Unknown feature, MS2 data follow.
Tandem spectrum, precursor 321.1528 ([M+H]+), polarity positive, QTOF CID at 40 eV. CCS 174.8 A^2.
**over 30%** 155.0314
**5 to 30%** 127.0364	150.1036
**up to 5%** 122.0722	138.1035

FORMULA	C16H18F2N4O
SMILES	Cc1nc(C2CCCCN2C(=O)c2cc(F)c(C)cc2F)n[nH]1
